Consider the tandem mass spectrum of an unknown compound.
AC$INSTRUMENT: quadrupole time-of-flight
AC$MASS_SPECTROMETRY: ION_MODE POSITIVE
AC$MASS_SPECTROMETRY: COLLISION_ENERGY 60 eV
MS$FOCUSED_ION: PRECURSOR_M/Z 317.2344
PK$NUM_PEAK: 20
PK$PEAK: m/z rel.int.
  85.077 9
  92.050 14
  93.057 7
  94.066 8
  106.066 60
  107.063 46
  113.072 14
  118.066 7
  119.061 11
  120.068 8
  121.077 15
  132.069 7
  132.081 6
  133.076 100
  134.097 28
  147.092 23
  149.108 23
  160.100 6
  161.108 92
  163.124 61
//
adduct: [M+H]+
neutral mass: 316.2263
precursor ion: C18H29N4O+
fragments: 163.124 C10H15N2+; 161.108 C10H13N2+; 134.097 C9H12N+; 133.076 C8H9N2+; 106.066 C7H8N+
formula: C18H28N4O
rdbe: 7
groups: lactam, tertiary amine, aniline nitrogen, pyridine, piperazine, pyrrolidine
smiles: CC(C)CC1C(=O)NCCN1Cc1ccc(N2CCCC2)nc1
name: 3-(2-methylpropyl)-4-{[6-(pyrrolidin-1-yl)pyridin-3-yl]methyl}piperazin-2-one
